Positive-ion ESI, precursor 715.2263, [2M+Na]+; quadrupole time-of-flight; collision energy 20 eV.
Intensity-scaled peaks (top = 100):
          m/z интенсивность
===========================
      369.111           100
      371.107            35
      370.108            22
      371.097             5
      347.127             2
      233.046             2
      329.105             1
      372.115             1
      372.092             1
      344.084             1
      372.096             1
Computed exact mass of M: 346.1197. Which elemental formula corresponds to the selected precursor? C34H38Cl2N8NaO4+. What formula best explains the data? C17H19ClN4O2. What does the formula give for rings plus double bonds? 10. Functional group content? amide; lactam; benzene ring; pyrazole; aryl chloride. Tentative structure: c1(Cl)c(C)nn(-c2ccc(C(=O)NC3(C)CCNC3=O)cc2)c1C.
